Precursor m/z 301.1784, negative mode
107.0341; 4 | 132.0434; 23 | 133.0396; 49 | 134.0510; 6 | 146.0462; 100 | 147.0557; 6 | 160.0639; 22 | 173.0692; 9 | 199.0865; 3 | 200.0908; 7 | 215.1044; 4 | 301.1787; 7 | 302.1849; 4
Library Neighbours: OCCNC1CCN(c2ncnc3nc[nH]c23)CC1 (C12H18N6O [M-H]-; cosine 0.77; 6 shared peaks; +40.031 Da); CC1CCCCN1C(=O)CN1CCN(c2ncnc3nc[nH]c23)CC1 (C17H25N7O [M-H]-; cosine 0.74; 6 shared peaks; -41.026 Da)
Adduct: [M-H]-
Neutral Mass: 302.1855
Formula: C15H22N6O
Rdbe: 8
Smiles: c1nc(N2CCC(NC3CCOCC3)CC2)c2[nH]cnc2n1
Instrument: Bruker timsTOF Pro 2
Collision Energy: 60 eV
Ccs: 182.2
